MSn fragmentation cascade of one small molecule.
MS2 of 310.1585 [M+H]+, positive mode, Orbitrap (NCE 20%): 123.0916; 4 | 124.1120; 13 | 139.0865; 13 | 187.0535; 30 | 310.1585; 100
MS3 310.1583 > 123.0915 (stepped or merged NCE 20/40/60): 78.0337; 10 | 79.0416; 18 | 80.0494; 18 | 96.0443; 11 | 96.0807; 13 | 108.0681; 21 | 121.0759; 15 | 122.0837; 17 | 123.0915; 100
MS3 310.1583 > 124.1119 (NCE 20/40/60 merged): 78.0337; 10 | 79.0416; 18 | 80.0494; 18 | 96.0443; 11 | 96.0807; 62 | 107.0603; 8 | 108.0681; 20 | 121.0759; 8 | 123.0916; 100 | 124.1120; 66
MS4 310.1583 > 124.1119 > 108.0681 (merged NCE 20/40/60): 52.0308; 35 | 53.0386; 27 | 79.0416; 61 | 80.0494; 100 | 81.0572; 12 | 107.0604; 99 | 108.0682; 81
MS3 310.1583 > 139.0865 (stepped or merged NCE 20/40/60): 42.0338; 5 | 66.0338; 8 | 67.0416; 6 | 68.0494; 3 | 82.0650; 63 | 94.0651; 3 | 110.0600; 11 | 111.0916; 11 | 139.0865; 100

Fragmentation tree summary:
C15H24N3O2S+ -(C8H13NO2S)-> C7H11N2+
C15H24N3O2S+ -(C7H10N2O2S)-> C8H14N+
1. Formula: C15H23N3O2S
2. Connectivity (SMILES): CN(C)c1ccc(S(=O)(=O)N2CCCC2C2CCC2)cn1
